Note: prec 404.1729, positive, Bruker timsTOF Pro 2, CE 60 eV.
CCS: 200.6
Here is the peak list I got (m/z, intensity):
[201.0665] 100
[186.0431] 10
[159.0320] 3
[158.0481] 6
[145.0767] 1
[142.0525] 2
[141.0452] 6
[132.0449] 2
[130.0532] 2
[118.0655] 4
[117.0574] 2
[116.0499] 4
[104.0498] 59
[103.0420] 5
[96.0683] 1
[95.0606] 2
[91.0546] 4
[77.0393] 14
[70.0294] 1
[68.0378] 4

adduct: [M+H]+
formula: C22H21N5O3
smiles: COc1cn(-c2ccccc2)nc1C(=O)Nc1cccc(OCCn2ccnc2)c1
